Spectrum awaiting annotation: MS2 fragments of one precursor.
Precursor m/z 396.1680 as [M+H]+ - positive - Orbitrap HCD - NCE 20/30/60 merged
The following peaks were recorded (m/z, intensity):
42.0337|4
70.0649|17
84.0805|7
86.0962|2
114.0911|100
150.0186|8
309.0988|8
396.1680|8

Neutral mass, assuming [M+H]+: 396.1680 - 1.0073 = 395.1607 Da.
There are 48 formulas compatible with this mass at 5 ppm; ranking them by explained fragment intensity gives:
C17H22FN5O5 +0.6 ppm, 100%
C18H26N3O5P -0.7 ppm, 100%
C14H27Cl2N7O2 +1.0 ppm, 100%
C19H26ClN3O4 -1.2 ppm, 100%
C20H21N5O4 +3.5 ppm, 100%
Equal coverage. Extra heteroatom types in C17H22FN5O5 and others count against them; C20H21N5O4 stands (+3.5 ppm, RDBE 13).
Fragments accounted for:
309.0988 C16H13N4O3+, loss of morpholine (C4H9NO)
150.0186 C7H4NO3+, loss of C13H18N4O
114.0911 C6H12NO+, loss of C14H10N4O3
84.0805 C5H10N+, loss of C15H12N4O4
70.0649 C4H8N+, loss of C16H14N4O4
42.0337 C2H4N+, loss of C18H18N4O4
Substructure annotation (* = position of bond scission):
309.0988 *CCn1c(NC(=O)c2cccc([N+](=O)[O-])c2)nc2ccccc21
150.0186 *C(=O)c1cccc([N+](=O)[O-])c1
114.0911 *CCN1CCOCC1
The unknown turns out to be IRAK-1-4 Inhibitor I; its formula is C20H21N5O4 and its SMILES is O=C(Nc1nc2ccccc2n1CCN1CCOCC1)c1cccc([N+](=O)[O-])c1.
Assigned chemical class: Organoheterocyclic compounds > Benzimidazoles
